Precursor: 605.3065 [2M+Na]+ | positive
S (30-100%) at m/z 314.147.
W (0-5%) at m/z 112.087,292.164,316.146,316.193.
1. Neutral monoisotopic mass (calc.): 291.1583
2. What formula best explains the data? C15H21N3O3
3. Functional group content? amide
4. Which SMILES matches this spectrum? Cc1noc(COC2CN(C(=O)C3CC=CCC3C)C2)n1
5. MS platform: Bruker timsTOF Pro 2
6. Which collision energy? 40 eV
7. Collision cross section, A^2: 243.7
